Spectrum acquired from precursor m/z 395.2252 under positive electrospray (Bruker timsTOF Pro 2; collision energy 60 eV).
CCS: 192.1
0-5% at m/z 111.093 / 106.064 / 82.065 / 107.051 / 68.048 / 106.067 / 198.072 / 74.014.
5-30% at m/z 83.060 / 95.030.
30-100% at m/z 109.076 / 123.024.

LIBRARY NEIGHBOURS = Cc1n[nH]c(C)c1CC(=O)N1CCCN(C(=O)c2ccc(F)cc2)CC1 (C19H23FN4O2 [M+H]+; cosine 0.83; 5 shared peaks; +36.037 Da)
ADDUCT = [M+H]+
NEUTRAL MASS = 394.2169
FORMULA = C23H27FN4O
FRAGMENTS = 123.024 C7H4FO+; 109.076 C6H9N2+; 83.060 C4H7N2+
RDBE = 12
SMILES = Cc1c(C(C)NCc2ccc(NC(=O)c3ccc(F)cc3)cc2)cnn1C(C)C
NAME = 4-fluoro-N-{4-[({1-[5-methyl-1-(propan-2-yl)-1H-pyrazol-4-yl]ethyl}amino)methyl]phenyl}benzamide
